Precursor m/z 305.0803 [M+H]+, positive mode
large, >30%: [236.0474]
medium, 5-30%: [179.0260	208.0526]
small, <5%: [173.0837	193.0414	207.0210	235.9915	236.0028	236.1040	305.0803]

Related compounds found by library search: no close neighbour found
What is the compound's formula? C14H13ClN4O2
Assigned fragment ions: 236.0474 C12H11ClNO2+; 208.0526 C11H11ClNO+; 179.0260 C10H8ClO+
Output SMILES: COc1ccc(-c2ccc(CNn3cnnc3)o2)cc1Cl
Compound: N-[[5-(3-chloro-4-methoxyphenyl)furan-2-yl]methyl]-1,2,4-triazol-4-amine
Which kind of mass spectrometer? Orbitrap ID-X
Energy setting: NCE 15%
